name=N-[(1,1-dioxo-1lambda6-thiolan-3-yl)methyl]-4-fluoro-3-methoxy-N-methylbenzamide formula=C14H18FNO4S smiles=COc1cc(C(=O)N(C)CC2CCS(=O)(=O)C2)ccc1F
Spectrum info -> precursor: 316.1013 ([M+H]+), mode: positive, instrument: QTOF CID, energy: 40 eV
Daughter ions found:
<mz_array>77.0394 95.0296 97.0456 110.0168 125.0402 153.0353</mz_array>
<intensity_array>6 8 3 4 32 100</intensity_array>
<ann>"" "C6H4F+" "C6H6F+" "C6H3FO+" "C7H6FO+" "C8H6FO2+"</ann>
